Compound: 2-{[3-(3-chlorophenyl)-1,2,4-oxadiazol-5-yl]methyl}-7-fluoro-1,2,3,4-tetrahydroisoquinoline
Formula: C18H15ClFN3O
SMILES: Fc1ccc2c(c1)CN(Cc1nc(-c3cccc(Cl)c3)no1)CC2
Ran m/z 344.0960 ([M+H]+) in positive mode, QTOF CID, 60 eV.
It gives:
91.0548 = 3, 109.0456 = 11, 115.0551 = 35, 117.0708 = 10, 123.0615 = 41, 133.0455 = 14, 135.0613 = 64, 137.0768 = 16, 147.0609 = 5, 148.0571 = 17, 149.0643 = 25, 162.0724 = 24, 164.0876 = 100
CCS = 185.5
